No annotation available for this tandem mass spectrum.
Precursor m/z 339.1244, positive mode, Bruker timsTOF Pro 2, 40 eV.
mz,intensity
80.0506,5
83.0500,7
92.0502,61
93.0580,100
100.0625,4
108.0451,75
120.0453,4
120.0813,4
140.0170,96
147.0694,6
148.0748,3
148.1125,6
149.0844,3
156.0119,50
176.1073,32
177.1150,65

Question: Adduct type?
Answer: [M+H]+
Question: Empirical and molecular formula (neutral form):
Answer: C13H18N6O3S
Question: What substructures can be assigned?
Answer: amide; aniline nitrogen; sulfonamide; benzene ring
Question: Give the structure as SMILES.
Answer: CCC(C)C(=O)Nc1ccc(S(=O)(=O)Nc2nnn(C)n2)cc1
